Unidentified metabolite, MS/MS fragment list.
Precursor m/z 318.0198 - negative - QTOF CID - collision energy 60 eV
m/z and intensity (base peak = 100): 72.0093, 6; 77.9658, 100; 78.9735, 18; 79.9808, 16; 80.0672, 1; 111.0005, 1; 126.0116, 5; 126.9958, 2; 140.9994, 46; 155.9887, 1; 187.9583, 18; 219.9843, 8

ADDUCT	[M-H]-
FORMULA	C12H14ClNO5S
GROUPS	carboxylic acid, methoxy, sulfonamide, benzene ring, aryl chloride
SMILES	C=CCC(NS(=O)(=O)c1ccc(Cl)cc1OC)C(=O)O
NAME	2-(4-chloro-2-methoxybenzenesulfonamido)pent-4-enoic acid
